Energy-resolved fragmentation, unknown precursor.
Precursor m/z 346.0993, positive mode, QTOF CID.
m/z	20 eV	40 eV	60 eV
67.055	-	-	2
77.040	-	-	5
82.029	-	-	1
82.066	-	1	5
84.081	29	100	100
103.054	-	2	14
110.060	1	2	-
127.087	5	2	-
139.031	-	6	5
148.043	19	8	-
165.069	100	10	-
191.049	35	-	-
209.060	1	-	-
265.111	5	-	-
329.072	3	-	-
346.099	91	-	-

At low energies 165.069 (C5H13N2O2S+) dominates the spectrum; 84.081 (C5H10N+) does so at high energies.
ADDUCT	[M+H]+
FRAGMENTS	165.069 C5H13N2O2S+, 148.043 C5H10NO2S+, 103.054 C8H7+, 84.081 C5H10N+
FORMULA	C14H20ClN3O3S
SMILES	NS(=O)(=O)C1CCCN(C(=O)NCCc2cccc(Cl)c2)C1
